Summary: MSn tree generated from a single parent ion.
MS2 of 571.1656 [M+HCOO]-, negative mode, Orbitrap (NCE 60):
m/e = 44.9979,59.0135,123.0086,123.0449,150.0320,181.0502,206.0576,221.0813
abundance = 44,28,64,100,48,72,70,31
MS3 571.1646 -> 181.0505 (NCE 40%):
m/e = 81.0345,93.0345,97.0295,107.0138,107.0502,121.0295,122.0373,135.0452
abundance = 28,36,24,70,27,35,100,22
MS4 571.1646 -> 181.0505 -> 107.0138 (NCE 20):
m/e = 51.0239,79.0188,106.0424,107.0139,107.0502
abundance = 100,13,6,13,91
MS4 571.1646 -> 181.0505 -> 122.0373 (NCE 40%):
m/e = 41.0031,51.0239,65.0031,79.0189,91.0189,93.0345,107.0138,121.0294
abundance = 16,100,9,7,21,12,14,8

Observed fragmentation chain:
C25H31O15- -(C16H22O11)-> C9H9O4- -(C3H6O2)-> C6H3O2-
C25H31O15- -(C16H22O11)-> C9H9O4- -(C2H3O2)-> C7H6O2-
Question: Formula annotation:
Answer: C24H30O13
Question: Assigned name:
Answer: 6-O-Veratroylcatalpol
Question: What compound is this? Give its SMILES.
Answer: C1(OC(=O)c2ccc(OC)c(OC)c2)C2C=COC(OC3OC(CO)C(O)C(O)C3O)C2C2(CO)OC12
